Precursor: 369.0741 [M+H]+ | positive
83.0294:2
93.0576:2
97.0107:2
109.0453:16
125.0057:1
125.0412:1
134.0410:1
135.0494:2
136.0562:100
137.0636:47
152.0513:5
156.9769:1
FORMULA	C16H17FN2O3S2
DIAGNOSTIC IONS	109.0453 = fluorobenzyl
GROUPS	amide, aniline nitrogen, sulfonamide, benzene ring, thiophene, aryl fluoride
SMILES	c1ccc2c(c1F)CCN2S(=O)(=O)c1ccc(CCNC(C)=O)s1
NAME	N-(2-{5-[(4-fluoro-2,3-dihydro-1H-indol-1-yl)sulfonyl]thiophen-2-yl}ethyl)acetamide
INSTRUMENT	Bruker timsTOF Pro 2
COLLISION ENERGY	60 eV
CCS	172.5
